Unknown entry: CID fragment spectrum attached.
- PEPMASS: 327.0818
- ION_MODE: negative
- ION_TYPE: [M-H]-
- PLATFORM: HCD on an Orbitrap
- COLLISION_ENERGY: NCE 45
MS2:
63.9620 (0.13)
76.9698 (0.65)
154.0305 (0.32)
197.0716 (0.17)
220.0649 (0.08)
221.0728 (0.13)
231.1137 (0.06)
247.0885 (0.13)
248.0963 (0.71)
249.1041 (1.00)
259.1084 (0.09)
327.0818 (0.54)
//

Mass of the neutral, [M-H]- basis: 327.0818 + 1.0073 = 328.0891 Da
Formula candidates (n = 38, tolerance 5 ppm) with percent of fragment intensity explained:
C10H22ClN4O2PS +0.4 ppm, 98%
C14H17FN2O4S -0.7 ppm, 100%
C15H21O4PS -2.3 ppm, 85%
C8H18FN6O3PS +2.4 ppm, 47%
C13H15F2N4O2P -3.0 ppm, 73%
We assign C14H17FN2O4S, which fits the MS/MS peaks best (-0.7 ppm; RDBE = 7).
My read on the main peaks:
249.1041 C13H14FN2O2-, loss of CH2O2S
248.0963 C13H13FN2O2-, loss of CH3O2S
247.0885 C13H12FN2O2-, loss of CH4O2S
231.1137 C13H15N2O2-, loss of CHFO2S
221.0728 C11H10FN2O2-, loss of C3H6O2S
197.0716 C12H9N2O-, loss of C2H7FO3S
76.9698 CHO2S-, loss of C13H15FN2O2
63.9620 O2S-, loss of C14H16FN2O2
Fragment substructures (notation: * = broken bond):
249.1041 *Nc1cc(C(=O)N2CCOCC23CC3)ccc1F
248.0963 *Nc1cc(C(=O)N2CCOCC23CC3)ccc1F
247.0885 *Nc1cc(C(=O)N2CCOCC23CC3)ccc1F
231.1137 *Nc1cc(C(=O)N2CCOCC23CC3)ccc1*
All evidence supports C14H17FN2O4S with the connectivity CS(=O)(=O)Nc1cc(C(=O)N2CCOCC23CC3)ccc1F.
